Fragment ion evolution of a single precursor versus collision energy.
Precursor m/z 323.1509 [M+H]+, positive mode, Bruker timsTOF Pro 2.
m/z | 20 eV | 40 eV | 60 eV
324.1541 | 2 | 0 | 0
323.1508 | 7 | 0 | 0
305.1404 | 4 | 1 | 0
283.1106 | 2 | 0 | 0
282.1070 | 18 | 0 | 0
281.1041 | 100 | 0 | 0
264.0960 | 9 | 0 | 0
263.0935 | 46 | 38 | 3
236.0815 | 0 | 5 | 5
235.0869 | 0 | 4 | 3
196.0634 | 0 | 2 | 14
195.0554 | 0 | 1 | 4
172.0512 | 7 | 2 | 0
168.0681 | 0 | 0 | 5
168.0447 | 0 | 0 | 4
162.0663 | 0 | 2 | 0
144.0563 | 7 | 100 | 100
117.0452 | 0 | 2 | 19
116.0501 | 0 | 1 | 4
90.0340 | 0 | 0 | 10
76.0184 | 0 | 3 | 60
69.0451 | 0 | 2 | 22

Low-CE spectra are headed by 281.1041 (C15H13N4O2+); high-CE spectra are headed by 144.0563 (C8H6N3+).
Fragments: 281.1041 C15H13N4O2+, 263.0935 C15H11N4O+, 196.0634 C12H8N2O+, 144.0563 C8H6N3+, 76.0184 C5H2N+, 69.0451 C3H5N2+
Formula: C18H18N4O2
Smiles: c1cnc(C(=O)Nc2ccccc2OC(C)C)cc1-n1cccn1
